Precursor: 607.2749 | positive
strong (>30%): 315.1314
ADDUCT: [2M+Na]+
FORMULA: C15H20N2O4
FRAGMENTS: 315.1314 C15H20N2NaO4+
INSTRUMENT: Bruker timsTOF Pro 2
COLLISION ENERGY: stepped 20/40/60 eV
CCS: 227.2
